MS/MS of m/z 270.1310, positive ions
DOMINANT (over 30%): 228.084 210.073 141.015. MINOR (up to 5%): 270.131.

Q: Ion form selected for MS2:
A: [M+H]+
Q: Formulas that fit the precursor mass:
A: C14H17F2NO2 (+3.7 ppm), C8H20ClN5O3 (-6.5 ppm), C9H18ClF2N5 (+6.9 ppm); 18 CHNOPSFCl formulas within 10 ppm
Q: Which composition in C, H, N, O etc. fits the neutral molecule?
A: C14H17F2NO2
Q: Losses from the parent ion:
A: C3H6 (propene) to 228.084
Q: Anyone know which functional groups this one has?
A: amide; benzene ring; aryl fluoride
Q: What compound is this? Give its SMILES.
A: Fc1c(F)cccc1C(=O)NC1CC(OC(C)C)C1
Q: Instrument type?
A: Bruker timsTOF Pro 2
Q: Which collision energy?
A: 20 eV
Q: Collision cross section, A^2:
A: 158.7
